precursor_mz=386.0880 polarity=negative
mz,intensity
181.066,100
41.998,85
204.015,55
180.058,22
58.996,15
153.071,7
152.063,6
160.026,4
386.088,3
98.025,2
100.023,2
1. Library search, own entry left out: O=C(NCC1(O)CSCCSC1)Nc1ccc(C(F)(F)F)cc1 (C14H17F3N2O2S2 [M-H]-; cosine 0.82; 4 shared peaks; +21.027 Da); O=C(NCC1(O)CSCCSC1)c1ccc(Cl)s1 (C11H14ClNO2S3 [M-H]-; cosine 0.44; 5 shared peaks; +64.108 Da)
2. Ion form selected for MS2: [M-H]-
3. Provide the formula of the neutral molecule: C20H21NO3S2
4. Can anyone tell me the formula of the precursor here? C20H20NO3S2-
5. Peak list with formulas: 204.015 C7H10NO2S2-, 181.066 C13H9O-, 180.058 C13H8O-, 160.026 C6H10NS2-, 153.071 C12H9-, 152.063 C12H8-, 58.996 C2H3S-, 41.998 CNO-
6. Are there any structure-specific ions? 41.998 = cyanate
7. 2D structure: c1cccc2c1C(C(=O)NCC1(O)CSCCSC1)c1ccccc1O2
8. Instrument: Orbitrap ID-X, MSn scans merged into one pseudo-MS2
9. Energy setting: NCE 15/20/40/60 merged
